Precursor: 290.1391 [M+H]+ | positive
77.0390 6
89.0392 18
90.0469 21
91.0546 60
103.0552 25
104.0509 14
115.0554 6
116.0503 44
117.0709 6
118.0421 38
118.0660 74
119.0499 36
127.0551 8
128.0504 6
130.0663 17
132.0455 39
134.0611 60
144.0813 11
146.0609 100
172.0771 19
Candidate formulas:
C8H21ClFN5O3 (+0.4 ppm), C16H19NO4 (+1.4 ppm), C13H20FNO5 (-2.5 ppm), C10H20N5O3P (+5.0 ppm), C6H18ClF2N9 (-8.1 ppm); 22 CHNOPSFCl formulas within 10 ppm
Composition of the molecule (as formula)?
C16H19NO4
Main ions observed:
146.0609 C9H8NO+, 134.0611 C8H8NO+, 118.0660 C8H8N+, 116.0503 C8H6N+, 91.0546 C7H7+
Peaks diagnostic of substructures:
91.0546 = benzyl/tropylium
Report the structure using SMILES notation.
CC(O)(CN1Cc2ccccc2C1=O)C(=O)OCC1CC1
Instrument:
Bruker timsTOF Pro 2
Which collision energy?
60 eV
CCS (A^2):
163.5
